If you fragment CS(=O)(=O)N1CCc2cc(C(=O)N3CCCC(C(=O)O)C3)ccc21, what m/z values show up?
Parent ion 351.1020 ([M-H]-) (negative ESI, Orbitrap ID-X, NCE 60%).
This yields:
strong	173.0712 [C10H9N2O-]
medium	41.9980 [CNO-]	63.9618 [O2S-]	78.9853 [CH3O2S-]	132.0448 [C8H6NO-]	145.0524 [C9H7NO-]	174.0791 [C10H10N2O-]	227.1177 [C14H15N2O-]
weak	116.0499 [C8H6N-]	118.0660 [C8H8N-]	128.0715 [C6H10NO2-]	145.0767 [C9H9N2-]	160.0637 [C9H8N2O-]	162.0589	181.0193	229.1331 [C14H17N2O-]
